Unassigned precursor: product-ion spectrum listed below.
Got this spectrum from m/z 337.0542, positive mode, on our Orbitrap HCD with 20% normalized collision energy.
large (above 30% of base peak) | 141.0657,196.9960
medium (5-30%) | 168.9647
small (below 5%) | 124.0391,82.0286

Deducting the [M+H]+ adduct from the precursor gives 337.0542 - 1.0073 = 336.0469 Da.
The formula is C15H17BrN2O2 (-1.2 ppm, RDBE 8).
Fragment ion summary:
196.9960 C9H10Br+, loss of C6H8N2O2
141.0657 C6H9N2O2+, loss of C9H9Br
124.0391 C6H6NO2+, loss of C9H12BrN
It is N-[2-(2-bromophenyl)propan-2-yl]-3,5-dimethyl-1,2-oxazole-4-carboxamide, C15H17BrN2O2; SMILES string Cc1noc(C)c1C(=O)NC(C)(C)c1ccccc1Br.
